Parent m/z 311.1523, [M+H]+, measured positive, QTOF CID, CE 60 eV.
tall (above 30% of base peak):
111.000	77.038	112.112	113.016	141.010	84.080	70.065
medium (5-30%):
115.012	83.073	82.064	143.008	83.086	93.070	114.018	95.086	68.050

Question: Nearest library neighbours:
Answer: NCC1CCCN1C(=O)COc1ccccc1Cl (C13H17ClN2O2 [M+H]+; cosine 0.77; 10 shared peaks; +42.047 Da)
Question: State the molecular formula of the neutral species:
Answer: C16H23ClN2O2
Question: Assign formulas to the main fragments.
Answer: 141.010 C7H6ClO+; 113.016 C6H6Cl+; 112.112 C7H14N+; 111.000 C6H4Cl+; 77.038 C6H5+
Question: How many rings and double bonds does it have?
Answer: 6
Question: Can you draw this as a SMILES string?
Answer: CC(N)C1CCCN(C(=O)CCOc2ccccc2Cl)C1
